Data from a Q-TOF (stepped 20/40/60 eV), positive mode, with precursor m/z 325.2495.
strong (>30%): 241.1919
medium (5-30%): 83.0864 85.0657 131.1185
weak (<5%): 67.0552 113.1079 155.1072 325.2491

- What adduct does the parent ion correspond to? [M+H]+
- What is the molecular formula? C18H32N2O3
- Structure, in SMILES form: O=C(C1CCCCC1)N1CCN(CCOC2CCCCO2)CC1
